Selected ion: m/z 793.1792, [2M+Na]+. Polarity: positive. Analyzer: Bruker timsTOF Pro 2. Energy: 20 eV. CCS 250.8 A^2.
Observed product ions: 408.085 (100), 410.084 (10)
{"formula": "C18H18F3NO3S"}
